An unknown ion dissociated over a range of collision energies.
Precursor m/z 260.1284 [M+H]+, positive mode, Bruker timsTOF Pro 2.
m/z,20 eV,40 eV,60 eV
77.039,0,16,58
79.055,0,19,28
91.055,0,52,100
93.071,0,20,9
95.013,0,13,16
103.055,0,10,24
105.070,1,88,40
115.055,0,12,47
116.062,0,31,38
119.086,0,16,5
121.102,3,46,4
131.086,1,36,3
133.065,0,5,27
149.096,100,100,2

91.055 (C7H7+) becomes the base peak at high energy, while 149.096 (C10H13O+) holds that role at low energy.
Formula: C15H17NO3
Name: N-[2-(4-hydroxy-3,5-dimethylphenyl)ethyl]furan-2-carboxamide
Smiles: Cc1cc(CCNC(=O)c2ccco2)cc(C)c1O
